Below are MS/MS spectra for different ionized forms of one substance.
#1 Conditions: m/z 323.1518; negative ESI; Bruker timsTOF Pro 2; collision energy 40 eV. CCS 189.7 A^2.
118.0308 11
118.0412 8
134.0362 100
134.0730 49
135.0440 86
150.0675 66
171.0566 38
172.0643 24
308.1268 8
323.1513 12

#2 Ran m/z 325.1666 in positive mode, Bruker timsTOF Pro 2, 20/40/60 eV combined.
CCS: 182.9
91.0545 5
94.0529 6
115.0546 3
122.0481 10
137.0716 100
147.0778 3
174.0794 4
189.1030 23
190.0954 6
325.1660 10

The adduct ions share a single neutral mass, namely 324.1591 from 323.1518 as [M-H]-, 324.1593 from 325.1666 as [M+H]+.
Suggest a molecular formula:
C18H20N4O2
Main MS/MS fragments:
from the [M-H]- precursor, 308.1268 C17H16N4O2-; 172.0643 C10H8N2O-; 171.0566 C10H7N2O-
Which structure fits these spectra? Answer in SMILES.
COc1cccc(C2(c3noc(-c4cc(C(C)C)[nH]n4)n3)CC2)c1
